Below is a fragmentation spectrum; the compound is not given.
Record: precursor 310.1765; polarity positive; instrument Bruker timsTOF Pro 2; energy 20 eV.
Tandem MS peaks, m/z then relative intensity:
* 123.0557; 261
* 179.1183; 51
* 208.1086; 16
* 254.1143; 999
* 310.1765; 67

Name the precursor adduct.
[M+H]+
Formula:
C15H23N3O4
Annotated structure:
C1(C(=O)O)CN(C(=O)c2cnn(C(C)(C)C)c2CC)CCO1
Can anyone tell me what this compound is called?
4-(1-tert-butyl-5-ethyl-1H-pyrazole-4-carbonyl)morpholine-2-carboxylic acid
